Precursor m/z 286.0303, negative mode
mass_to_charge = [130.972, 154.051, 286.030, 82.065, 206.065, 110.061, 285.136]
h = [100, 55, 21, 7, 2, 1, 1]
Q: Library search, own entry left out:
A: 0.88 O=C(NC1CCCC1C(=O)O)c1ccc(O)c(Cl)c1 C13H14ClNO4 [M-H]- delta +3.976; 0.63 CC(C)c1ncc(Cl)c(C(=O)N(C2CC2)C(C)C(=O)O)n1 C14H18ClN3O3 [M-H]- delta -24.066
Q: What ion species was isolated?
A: [M-H]-
Q: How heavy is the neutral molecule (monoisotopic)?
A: 287.0383
Q: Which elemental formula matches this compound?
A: C12H14ClNO3S
Q: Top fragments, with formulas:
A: 154.051 C7H8NO3-, 130.972 C5H4ClS-, 82.065 C5H8N-
Q: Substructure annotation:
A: carboxylic acid, amide, thiophene, aryl chloride
Q: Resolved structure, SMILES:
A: Cc1csc(C(=O)N(C2CC2)C(C)C(=O)O)c1Cl
Q: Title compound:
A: 2-[1-(3-chloro-4-methylthiophen-2-yl)-N-cyclopropylformamido]propanoic acid
Q: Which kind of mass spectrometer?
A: Bruker timsTOF Pro 2
Q: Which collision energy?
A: 20 eV
Q: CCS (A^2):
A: 175.6
